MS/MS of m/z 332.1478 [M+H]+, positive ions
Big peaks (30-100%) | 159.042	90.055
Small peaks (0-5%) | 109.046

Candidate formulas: C12H22N5O4P (-1.3 ppm), C10H25N3O7S (-2.4 ppm), C16H20F3NO3 (+3.0 ppm), C14H20ClF2N5 (+9.0 ppm); 47 CHNOPSFCl formulas within 10 ppm. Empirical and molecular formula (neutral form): C16H20F3NO3. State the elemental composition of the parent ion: C16H21F3NO3+. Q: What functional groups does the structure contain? ester; amide; benzene ring; trifluoromethyl. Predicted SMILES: O=C(CN(C)C(=O)Cc1ccc(C(F)(F)F)cc1)OC(C)(C)C. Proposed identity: tert-butyl 2-{N-methyl-2-[4-(trifluoromethyl)phenyl]acetamido}acetate. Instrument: Bruker timsTOF Pro 2. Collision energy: 40 eV. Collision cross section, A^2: 180.3.
